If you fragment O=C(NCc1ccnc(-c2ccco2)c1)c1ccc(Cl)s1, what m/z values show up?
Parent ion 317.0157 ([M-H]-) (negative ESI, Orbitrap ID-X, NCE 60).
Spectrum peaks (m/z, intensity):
tall [above 30% of base peak] | 80.9798	116.9564
medium [5-30%] | 144.0447
short [below 5%] | 44.9976
